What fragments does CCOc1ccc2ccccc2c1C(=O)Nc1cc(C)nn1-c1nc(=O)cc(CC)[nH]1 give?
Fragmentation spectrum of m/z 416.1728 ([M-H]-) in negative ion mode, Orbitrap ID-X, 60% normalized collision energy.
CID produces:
138.0664 (965), 139.0505 (342), 143.0494 (678, C10H7O-), 166.0976 (999), 177.0772 (887, C8H9N4O-), 218.1037 (648, C10H12N5O-), 248.0818 (251, C15H10N3O-)
